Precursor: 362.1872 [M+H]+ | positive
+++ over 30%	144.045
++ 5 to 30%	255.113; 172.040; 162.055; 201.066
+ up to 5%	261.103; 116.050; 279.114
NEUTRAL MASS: 361.1790
FORMULA: C22H23N3O2
FRAGMENTS: 255.113 C15H15N2O2+, 201.066 C11H9N2O2+, 172.040 C10H6NO2+, 144.045 C9H6NO+
RDBE: 13
SMILES: c1ccc(C)c(NC2CCN(C(=O)c3cc(=O)c4ccccc4[nH]3)CC2)c1
INSTRUMENT: Bruker timsTOF Pro 2
COLLISION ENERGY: 40 eV
CCS: 182.7
